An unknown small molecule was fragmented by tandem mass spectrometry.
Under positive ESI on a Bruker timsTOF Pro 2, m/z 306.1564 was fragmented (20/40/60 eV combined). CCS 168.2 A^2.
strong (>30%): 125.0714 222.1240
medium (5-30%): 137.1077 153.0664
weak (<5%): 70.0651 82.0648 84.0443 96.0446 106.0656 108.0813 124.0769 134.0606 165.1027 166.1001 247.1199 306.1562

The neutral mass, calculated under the [M+H]+ assumption, is 306.1564 - 1.0073 = 305.1491 Da.
Note: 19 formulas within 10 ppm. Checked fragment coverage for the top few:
C14H19N5O3 +1.1 ppm, 100%
C9H20ClN9O +3.9 ppm, 99%
C12H18F3N5O +9.1 ppm, 99%
Tied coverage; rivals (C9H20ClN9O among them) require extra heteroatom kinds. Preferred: C14H19N5O3, +1.1 ppm, RDBE 8.
Product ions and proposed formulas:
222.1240 C11H16N3O2+, loss of C3H4N2O
153.0664 C7H9N2O2+, loss of C7H11N3O
125.0714 C6H9N2O+, loss of C8H11N3O2
124.0769 C7H10NO+, loss of C7H10N4O2
96.0446 C5H6NO+, loss of C9H14N4O2
Pieces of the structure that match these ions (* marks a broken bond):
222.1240 *C1CCCN1Cc1cc(=O)n(C)c(=O)n1C
153.0664 *Cc1cc(=O)n(C)c(=O)n1C
125.0714 *CCC(*)c1noc(C)n1
Taken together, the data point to Cc1nc(C2CCCN2Cc2cc(=O)n(C)c(=O)n2C)no1 (C14H19N5O3).
